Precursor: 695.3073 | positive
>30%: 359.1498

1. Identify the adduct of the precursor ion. [2M+Na]+
2. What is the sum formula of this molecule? C19H20N4O2
3. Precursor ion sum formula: C38H40N8NaO4+
4. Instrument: Bruker timsTOF Pro 2
5. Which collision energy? 40 eV
6. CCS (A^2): 255.4
